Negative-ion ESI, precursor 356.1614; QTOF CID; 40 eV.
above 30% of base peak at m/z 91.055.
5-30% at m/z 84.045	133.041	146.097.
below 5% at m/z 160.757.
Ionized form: [M+HCOO]-. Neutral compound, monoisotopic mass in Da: 311.1634. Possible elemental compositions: C18H21N3O2 (-0.6 ppm), C17H26ClNO2 (-6.5 ppm), C13H27FNO4P (-9.6 ppm); 25 CHNOPSFCl formulas within 10 ppm. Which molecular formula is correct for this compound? C18H21N3O2. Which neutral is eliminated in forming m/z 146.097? C9H10N2O4. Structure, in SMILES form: O=C(NCc1cccnc1)N1CCOC(Cc2ccccc2)C1.
